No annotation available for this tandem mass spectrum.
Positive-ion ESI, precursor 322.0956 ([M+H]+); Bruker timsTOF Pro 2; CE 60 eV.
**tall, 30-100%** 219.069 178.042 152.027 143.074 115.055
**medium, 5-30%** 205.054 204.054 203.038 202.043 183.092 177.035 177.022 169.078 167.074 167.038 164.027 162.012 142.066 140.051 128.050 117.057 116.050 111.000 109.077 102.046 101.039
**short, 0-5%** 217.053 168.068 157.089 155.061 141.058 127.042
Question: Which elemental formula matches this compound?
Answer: C15H16ClN3O3
Question: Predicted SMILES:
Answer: Cc1nn(-c2ccc(Cl)cc2)c(C)c1CC(=O)NCC(=O)O
